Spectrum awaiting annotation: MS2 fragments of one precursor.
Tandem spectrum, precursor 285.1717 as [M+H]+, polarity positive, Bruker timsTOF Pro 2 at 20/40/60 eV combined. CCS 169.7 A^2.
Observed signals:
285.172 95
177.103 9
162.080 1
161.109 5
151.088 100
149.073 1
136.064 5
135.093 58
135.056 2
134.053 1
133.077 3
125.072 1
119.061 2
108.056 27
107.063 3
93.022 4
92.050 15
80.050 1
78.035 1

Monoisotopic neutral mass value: 284.1637. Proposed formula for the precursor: C16H21N4O+. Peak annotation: 151.088 C8H11N2O+; 135.093 C8H11N2+; 92.050 C6H6N+. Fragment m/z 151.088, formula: C8H11N2O+. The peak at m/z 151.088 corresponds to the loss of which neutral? C8H10N2. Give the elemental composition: C16H20N4O. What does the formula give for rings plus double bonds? 9. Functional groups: methoxy, aniline nitrogen, pyridine, piperazine. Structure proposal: COc1ccnc(N2CCN(c3cccc(C)n3)CC2)c1. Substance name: 1-(4-methoxypyridin-2-yl)-4-(6-methylpyridin-2-yl)piperazine.
